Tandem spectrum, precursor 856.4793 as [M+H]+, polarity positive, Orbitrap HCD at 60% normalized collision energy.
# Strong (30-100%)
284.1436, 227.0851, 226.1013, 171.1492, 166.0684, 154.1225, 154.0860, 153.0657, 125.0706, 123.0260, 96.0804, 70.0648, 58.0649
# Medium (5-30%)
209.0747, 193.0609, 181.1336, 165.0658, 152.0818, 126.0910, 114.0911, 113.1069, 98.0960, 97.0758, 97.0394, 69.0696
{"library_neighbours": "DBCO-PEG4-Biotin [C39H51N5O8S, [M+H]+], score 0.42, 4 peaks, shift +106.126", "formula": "C36H65N13O9S", "groups": "amide; urea; guanidine; thioether", "smiles": "[N-]=[N+]=NCC(=O)NC(CCCN=C(N)N)C(=O)NCC(=O)NCCCCCC(=O)NCCCOCCOCCOCCCNC(=O)CCCCC1SCC2NC(=O)NC21"}
